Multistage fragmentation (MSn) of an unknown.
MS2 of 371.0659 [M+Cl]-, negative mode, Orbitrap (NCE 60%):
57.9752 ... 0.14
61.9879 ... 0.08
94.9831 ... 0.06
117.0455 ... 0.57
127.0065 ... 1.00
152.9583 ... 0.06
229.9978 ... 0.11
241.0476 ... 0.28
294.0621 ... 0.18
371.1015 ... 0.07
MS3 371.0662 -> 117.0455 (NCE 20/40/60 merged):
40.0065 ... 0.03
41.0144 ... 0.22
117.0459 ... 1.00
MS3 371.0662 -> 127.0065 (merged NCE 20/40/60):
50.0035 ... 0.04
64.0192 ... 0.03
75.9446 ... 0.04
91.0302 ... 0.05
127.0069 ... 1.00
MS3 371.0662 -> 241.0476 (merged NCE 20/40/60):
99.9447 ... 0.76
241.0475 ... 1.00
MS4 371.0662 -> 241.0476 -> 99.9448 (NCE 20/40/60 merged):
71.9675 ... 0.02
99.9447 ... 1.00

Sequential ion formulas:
C13H16Cl2F3N4O- -(C8H12ClF3N2O)-> C5H4ClN2-
- Top-ranked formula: C13H16ClF3N4O
- Output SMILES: O=C(NCC1CCN(CC(F)(F)F)C1)Nc1cncc(Cl)c1
